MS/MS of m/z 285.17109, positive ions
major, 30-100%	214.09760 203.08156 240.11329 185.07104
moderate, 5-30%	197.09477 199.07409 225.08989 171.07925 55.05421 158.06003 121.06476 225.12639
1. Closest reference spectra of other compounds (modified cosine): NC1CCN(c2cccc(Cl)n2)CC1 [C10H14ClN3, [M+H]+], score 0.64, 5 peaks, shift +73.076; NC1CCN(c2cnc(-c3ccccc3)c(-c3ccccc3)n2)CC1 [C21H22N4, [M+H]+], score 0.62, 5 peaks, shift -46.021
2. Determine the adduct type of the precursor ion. [M+H]+
3. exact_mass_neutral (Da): 284.1637
4. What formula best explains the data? C16H20N4O
5. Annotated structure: COc1ccc(-c2ccnc(N3CCC(N)CC3)n2)cc1
6. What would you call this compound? 1-[4-(4-methoxyphenyl)pyrimidin-2-yl]piperidin-4-amine
7. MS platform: Orbitrap ID-X
8. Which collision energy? NCE 60
